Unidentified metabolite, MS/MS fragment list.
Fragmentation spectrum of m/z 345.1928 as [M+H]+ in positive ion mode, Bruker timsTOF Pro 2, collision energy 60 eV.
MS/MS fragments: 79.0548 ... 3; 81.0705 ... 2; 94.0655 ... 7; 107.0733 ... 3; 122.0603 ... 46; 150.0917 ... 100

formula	C18H24N4O3
smiles	CCn1c(C)cc(C(=O)N2CC3COCC3(c3nnc(C)o3)C2)c1C
